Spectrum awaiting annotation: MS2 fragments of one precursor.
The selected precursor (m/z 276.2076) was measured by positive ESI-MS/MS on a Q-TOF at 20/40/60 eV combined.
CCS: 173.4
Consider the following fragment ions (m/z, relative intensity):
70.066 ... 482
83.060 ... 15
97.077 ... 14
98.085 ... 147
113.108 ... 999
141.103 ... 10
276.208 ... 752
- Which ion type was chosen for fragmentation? [M+H]+
- Provide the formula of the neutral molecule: C16H25N3O
- Title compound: 2-(4-methylpiperazin-1-yl)-N-[3-(propan-2-yl)phenyl]acetamide
- Inferred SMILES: CC(C)c1cccc(NC(=O)CN2CCN(C)CC2)c1
